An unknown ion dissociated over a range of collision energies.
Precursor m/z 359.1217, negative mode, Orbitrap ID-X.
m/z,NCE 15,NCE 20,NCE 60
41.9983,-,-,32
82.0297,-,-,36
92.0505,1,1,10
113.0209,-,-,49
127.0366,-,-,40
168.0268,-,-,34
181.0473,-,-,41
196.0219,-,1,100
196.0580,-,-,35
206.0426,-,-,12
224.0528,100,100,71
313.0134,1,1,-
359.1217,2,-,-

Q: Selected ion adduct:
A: [M-H]-
Q: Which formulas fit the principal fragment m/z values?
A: 224.0528 C11H8F2NO2-, 206.0426 C11H6F2NO-, 196.0580 C10H8F2NO-, 181.0473 C10H7F2O-, 168.0268 C8H4F2NO-, 127.0366 C7H5F2-, 113.0209 C6H3F2-, 92.0505 C6H6N-
Q: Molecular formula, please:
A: C19H18F2N2O3
Q: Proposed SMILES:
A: COc1ccc(N2CC(C(=O)NCc3cc(F)cc(F)c3)CC2=O)cc1
